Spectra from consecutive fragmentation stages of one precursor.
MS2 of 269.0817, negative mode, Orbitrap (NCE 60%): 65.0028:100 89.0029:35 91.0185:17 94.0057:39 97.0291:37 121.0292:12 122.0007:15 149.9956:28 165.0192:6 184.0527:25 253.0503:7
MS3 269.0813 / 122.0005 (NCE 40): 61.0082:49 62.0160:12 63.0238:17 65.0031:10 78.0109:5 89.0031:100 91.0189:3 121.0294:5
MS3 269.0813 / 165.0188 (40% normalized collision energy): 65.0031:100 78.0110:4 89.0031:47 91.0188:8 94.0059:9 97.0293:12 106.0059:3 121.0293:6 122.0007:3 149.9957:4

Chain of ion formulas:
C16H13O4-, minus C10H11O gives C6H2O3-
C16H13O4-, minus C8H8 gives C8H5O4-
Q: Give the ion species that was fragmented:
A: [M-H]-
Q: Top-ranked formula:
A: C16H14O4
Q: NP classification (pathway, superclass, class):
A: Shikimates and Phenylpropanoids; Flavonoids; Flavanones
Q: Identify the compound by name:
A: Alpinetin
Q: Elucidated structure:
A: COc1cc(O)cc2c1C(=O)CC(c1ccccc1)O2
